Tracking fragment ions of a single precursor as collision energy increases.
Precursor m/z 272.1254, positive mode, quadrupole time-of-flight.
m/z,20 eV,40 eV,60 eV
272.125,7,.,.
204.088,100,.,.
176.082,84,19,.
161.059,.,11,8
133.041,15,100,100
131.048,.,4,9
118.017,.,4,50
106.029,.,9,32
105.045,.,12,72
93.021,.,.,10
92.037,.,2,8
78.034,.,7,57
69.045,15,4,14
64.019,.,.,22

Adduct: [M+H]+
Fragments: 204.088 C9H10N5O+, 78.034 C5H4N+, 69.045 C3H5N2+, 64.019 C4H2N+
Formula: C12H13N7O
Smiles: Cn1nnc2cc(C(=O)NCCn3ccnc3)cnc21
